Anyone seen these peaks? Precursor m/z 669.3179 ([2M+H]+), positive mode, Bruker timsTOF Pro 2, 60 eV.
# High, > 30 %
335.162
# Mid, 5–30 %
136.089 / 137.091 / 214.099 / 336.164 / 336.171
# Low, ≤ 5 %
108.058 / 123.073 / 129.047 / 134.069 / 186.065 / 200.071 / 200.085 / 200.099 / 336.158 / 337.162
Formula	C18H18N6O
Smiles	O=C(c1cnc2ccccc2n1)N1CCCN(c2cccnn2)CC1
Name	2-[4-(pyridazin-3-yl)-1,4-diazepane-1-carbonyl]quinoxaline
